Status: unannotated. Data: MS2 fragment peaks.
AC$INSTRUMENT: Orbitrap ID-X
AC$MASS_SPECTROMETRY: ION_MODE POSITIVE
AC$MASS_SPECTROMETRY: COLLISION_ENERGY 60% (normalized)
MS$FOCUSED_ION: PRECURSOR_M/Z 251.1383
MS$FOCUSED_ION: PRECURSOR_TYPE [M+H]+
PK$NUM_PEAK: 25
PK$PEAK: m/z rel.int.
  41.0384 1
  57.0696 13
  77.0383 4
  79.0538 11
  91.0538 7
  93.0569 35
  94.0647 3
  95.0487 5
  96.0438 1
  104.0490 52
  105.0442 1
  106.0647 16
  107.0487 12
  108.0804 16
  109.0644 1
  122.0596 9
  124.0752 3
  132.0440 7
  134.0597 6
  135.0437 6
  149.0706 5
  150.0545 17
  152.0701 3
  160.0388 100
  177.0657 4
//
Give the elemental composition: C13H18N2O3
Top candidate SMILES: Cc1ccc(C(=O)O)cc1NC(=O)NC(C)(C)C
What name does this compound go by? 3-[(tert-butylcarbamoyl)amino]-4-methylbenzoic acid
